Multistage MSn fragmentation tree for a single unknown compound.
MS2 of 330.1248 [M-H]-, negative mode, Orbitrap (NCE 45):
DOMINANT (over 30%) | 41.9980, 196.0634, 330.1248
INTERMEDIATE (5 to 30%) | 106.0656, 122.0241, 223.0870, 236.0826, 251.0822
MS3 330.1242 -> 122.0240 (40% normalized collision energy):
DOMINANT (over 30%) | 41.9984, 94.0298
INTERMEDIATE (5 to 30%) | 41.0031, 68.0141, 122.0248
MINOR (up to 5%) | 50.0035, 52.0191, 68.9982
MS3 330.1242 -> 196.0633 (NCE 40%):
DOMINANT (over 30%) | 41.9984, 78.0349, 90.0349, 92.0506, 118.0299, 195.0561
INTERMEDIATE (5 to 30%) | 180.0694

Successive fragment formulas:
C20H16N3O2- -(C8H8NO)-> C12H8N2O-
Formula:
C20H17N3O2
Write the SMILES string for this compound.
CN(C(=O)c1ccc(NC(=O)c2ccncc2)cc1)c1ccccc1
